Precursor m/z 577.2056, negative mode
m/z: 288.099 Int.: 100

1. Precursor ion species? [2M-H]-
2. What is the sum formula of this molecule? C14H15N3O4
3. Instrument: Bruker timsTOF Pro 2
4. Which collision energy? 20 eV
5. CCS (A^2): 232.3
